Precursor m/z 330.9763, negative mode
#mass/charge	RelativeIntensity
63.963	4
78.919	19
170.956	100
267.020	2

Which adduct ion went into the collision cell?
[M-H]-
Candidate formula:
C11H13BrN2O3S
Key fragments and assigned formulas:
170.956 C5H4BrN2-; 78.919 Br-; 63.963 O2S-
Please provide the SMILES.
O=C(CC1CCS(=O)(=O)C1)Nc1ccc(Br)cn1
Best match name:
N-(5-bromopyridin-2-yl)-2-(1,1-dioxo-1lambda6-thiolan-3-yl)acetamide
Which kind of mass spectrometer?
Bruker timsTOF Pro 2
Energy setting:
40 eV
Collision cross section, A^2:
167.4
